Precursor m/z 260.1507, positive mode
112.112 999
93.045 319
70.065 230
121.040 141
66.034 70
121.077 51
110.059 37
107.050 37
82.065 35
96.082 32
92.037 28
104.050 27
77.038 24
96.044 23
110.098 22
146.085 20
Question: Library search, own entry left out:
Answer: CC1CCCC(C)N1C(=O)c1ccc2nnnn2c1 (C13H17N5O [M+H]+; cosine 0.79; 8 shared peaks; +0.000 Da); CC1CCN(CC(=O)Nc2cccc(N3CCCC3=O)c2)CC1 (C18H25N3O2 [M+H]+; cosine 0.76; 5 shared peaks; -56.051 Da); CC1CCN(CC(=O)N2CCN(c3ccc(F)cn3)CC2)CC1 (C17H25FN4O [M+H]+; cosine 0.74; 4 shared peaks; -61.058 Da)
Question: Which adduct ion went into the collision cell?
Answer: [M+H]+
Question: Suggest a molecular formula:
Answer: C13H17N5O
Question: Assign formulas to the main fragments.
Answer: 112.112 C7H14N+; 110.059 C6H8NO+; 107.050 C7H7O+; 96.082 C6H10N+; 82.065 C5H8N+; 70.065 C4H8N+; 66.034 C4H4N+
Question: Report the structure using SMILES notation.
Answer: CC1CCN(C(=O)c2ccc3nnnn3c2)C(C)C1
Question: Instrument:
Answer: Bruker timsTOF Pro 2
Question: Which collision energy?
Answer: 40 eV
Question: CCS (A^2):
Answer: 165.4
